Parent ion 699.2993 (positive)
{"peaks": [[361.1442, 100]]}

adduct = [2M+Na]+
formula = C19H19FN4O
instrument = Bruker timsTOF Pro 2
collision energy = 40 eV
ccs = 259.0
